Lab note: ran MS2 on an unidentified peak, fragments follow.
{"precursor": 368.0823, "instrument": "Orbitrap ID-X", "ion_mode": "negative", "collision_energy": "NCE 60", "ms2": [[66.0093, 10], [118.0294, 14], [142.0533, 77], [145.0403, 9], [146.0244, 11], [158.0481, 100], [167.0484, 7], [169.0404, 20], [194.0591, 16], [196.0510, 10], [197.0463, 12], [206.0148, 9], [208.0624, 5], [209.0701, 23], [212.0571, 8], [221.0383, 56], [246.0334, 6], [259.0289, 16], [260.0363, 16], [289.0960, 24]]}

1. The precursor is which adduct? [M-H]-
2. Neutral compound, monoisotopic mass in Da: 369.0896
3. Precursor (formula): C17H14N5O3S-
4. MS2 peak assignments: 289.0960 C16H11N5O-; 259.0289 C11H7N4O2S-; 197.0463 C10H5N4O-
5. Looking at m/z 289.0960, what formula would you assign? C16H11N5O-
6. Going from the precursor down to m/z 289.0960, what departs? CH3O2S
7. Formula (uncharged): C17H15N5O3S
8. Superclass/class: Organoheterocyclic compounds > Triazolopyrimidines
9. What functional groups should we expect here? aniline nitrogen, benzene ring, furan, pyrimidine
10. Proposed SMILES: CS(=O)(=O)c1ccc(-c2cnc(NCc3ccco3)n3cnnc23)cc1
